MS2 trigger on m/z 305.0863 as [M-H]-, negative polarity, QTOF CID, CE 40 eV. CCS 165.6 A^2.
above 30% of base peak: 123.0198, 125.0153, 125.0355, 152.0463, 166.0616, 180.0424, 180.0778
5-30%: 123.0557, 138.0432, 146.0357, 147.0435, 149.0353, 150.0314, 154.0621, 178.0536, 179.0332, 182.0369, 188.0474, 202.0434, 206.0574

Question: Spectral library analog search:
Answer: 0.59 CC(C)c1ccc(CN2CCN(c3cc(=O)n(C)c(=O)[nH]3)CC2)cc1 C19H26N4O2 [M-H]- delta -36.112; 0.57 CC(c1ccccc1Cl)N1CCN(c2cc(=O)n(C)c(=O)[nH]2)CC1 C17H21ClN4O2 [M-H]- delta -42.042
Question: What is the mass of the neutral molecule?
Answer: 306.0940
Question: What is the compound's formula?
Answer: C11H13F3N4O3
Question: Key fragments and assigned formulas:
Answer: 180.0778 C8H10N3O2-, 180.0424 C7H6N3O3-, 152.0463 C6H6N3O2-, 125.0355 C5H5N2O2-, 123.0198 C5H3N2O2-
Question: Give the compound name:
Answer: 3-methyl-6-[3-oxo-4-(2,2,2-trifluoroethyl)piperazin-1-yl]-1,2,3,4-tetrahydropyrimidine-2,4-dione
Question: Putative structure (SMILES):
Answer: Cn1c(=O)cc(N2CCN(CC(F)(F)F)C(=O)C2)[nH]c1=O
